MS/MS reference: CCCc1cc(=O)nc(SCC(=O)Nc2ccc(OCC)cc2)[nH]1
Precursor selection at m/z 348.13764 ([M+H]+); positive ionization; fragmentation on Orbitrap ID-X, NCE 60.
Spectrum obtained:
strong (>30%): 124.07526 [C7H10NO+] 82.02827
medium (5-30%): 183.05842 [C8H11N2OS+]
weak (<5%): 211.05350 [C9H11N2O2S+] 154.03158 [C7H8NOS+] 138.09094 [C8H12NO+] 122.05951 [C7H8NO+] 110.05968 [C6H8NO+]
